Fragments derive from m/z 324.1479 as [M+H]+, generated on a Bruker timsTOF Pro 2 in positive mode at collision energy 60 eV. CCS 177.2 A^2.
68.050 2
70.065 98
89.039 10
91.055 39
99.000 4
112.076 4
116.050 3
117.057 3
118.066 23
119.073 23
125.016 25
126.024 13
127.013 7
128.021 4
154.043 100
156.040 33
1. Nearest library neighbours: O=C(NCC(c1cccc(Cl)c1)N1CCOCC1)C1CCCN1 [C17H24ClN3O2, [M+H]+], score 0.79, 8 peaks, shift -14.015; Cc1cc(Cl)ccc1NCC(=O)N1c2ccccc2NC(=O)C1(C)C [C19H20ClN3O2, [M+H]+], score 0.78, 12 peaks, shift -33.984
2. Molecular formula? C16H22ClN3O2
3. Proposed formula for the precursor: C16H23ClN3O2+
4. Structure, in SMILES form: CNC(=O)C1CCCN1C(=O)CCNc1ccc(C)c(Cl)c1
5. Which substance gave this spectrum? 1-{3-[(3-chloro-4-methylphenyl)amino]propanoyl}-N-methylpyrrolidine-2-carboxamide
